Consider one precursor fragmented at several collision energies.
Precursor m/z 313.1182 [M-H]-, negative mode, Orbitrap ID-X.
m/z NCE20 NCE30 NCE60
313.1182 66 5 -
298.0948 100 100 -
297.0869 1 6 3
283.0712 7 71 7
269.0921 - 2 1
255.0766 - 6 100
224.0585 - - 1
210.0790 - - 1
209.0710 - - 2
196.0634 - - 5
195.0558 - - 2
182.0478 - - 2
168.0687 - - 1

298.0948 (C16H14N2O4-) rules the low-energy spectrum, and 255.0766 (C14H11N2O3-) rules the high-energy one.
{"formula": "C17H18N2O4", "class": "Indoles and derivatives / Pyridoindoles", "smiles": "CCc1c(C(=O)OC)ncc2[nH]c3cc(OC)c(OC)cc3c12", "name": "DMCM"}
